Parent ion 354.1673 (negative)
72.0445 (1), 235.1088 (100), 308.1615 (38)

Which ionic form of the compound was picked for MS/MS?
[M+HCOO]-
Which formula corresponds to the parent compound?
C15H23N3O4
Inferred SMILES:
CCCc1nc(C(=O)N2CCCC(O)(CC(=O)NC)C2)co1
Can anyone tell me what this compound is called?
2-[3-hydroxy-1-(2-propyl-1,3-oxazole-4-carbonyl)piperidin-3-yl]-N-methylacetamide
Instrument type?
Bruker timsTOF Pro 2
Which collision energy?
20 eV
Collision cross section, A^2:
183.1
